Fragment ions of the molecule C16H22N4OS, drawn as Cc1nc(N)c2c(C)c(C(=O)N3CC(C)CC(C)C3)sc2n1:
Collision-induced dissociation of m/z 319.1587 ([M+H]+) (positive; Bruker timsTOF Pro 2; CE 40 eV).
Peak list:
| MZ | RA | annotation |
| :-: | :-: | :-: |
| 206.0389 | 100 | C9H8N3OS+ |
| 178.0442 | 35 | C8H8N3S+ |
| 137.0178 | 34 |  |
| 319.1595 | 25 | C16H23N4OS+ |
| 165.0126 | 12 |  |
| 302.1334 | 12 | C16H20N3OS+ |
| 180.0599 | 4 | C8H10N3S+ |
| 112.1128 | 3 | C7H14N+ |
| 114.1282 | 3 | C7H16N+ |
| 208.0553 | 2 | C9H10N3OS+ |
| 163.0335 | 2 | C8H7N2S+ |
| 140.1080 | 2 | C8H14NO+ |
| 97.1020 | 2 | C7H13+ |
Collision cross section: 180.6
